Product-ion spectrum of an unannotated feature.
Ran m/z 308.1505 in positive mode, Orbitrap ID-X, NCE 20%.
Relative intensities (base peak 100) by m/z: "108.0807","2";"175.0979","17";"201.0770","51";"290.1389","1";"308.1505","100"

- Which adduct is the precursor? [M+H]+
- Which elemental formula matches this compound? C17H17N5O
- What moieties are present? urea; benzene ring; pyridine
- Write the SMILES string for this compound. Cc1ccc(NC(=O)Nc2cccn3nc(C4CC4)nc23)cc1
- What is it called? 3-{2-CYCLOPROPYL-[1,2,4]TRIAZOLO[1,5-A]PYRIDIN-8-YL}-1-(4-METHYLPHENYL)UREA
